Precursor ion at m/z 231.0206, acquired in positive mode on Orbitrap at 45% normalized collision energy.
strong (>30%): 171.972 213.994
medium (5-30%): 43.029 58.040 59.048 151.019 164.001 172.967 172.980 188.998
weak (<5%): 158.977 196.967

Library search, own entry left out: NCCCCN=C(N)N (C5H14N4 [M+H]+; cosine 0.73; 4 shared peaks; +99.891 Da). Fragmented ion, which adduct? [M+H]+. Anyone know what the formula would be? C8H8Cl2N4. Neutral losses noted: H3N (ammonia) to 213.994. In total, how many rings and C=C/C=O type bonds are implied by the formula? 6. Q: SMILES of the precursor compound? c1ccc(Cl)c(Cl)c1C=NN=C(N)N.
